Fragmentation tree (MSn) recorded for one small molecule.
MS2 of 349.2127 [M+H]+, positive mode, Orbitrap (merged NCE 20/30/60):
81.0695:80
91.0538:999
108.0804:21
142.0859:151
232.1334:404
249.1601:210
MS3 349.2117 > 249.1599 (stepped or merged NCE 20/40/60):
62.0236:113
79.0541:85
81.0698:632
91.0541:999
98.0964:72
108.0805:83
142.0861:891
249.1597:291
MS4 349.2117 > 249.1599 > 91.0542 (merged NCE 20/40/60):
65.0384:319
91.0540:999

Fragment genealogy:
C19H29N2O4+ -(C5H8O2)-> C14H21N2O2+ -(C7H14N2O2)-> C7H7+
Question: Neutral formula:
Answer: C19H28N2O4
Question: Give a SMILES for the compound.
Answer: CC(C)(C)OC(=O)NC1CCCC(NC(=O)OCc2ccccc2)C1
Question: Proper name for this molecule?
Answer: Benzyl tert-Butyl ((1S,3S)-cyclohexane-1,3-diyl)dicarbamate
